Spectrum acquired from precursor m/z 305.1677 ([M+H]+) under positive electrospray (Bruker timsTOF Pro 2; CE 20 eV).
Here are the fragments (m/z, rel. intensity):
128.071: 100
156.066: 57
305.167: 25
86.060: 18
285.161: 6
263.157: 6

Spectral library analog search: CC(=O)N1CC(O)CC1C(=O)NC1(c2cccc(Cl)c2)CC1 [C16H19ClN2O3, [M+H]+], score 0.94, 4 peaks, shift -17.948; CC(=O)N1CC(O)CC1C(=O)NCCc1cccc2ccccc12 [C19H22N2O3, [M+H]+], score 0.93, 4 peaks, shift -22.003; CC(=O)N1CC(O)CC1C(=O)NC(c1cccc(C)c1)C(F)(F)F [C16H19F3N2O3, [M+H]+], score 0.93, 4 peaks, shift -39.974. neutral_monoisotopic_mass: 304.1598. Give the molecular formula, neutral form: C14H22F2N2O3. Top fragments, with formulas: 285.161 C14H22FN2O3+; 263.157 C12H21F2N2O2+; 156.066 C7H10NO3+; 128.071 C6H10NO2+; 86.060 C4H8NO+. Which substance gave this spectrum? (2R,4R)-1-acetyl-N-[(4,4-difluorocyclohexyl)methyl]-4-hydroxypyrrolidine-2-carboxamide. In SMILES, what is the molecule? C1(CNC(=O)C2CC(O)CN2C(C)=O)CCC(F)(F)CC1.
